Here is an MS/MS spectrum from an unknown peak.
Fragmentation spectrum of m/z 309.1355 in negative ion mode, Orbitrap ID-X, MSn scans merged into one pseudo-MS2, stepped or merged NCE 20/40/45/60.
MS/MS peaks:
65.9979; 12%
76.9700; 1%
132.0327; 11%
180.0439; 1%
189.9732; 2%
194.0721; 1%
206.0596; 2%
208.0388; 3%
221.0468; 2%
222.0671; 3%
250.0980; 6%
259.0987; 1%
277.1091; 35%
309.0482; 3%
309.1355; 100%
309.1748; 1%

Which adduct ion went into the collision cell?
[M-H]-
Suggest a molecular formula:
C17H18N4O2
Compound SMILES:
COC(=O)C(C#N)c1nc2ccccc2nc1N1CCCCC1
Name:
methyl cyano[3-(1-piperidinyl)-2-quinoxalinyl]acetate
